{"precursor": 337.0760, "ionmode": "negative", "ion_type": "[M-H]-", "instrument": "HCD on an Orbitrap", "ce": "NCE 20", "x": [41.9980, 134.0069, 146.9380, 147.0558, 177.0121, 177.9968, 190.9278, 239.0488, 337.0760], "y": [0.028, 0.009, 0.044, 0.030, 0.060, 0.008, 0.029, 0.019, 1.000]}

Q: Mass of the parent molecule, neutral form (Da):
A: 338.0837
Q: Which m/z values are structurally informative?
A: 41.9980 = cyanate
Q: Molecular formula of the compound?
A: C17H14N4O2S
Q: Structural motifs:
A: amide; benzene ring; furan; pyrazole; thiazole
Q: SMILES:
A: Cn1nccc1-c1ccc(CNC(=O)c2ccc3ncsc3c2)o1
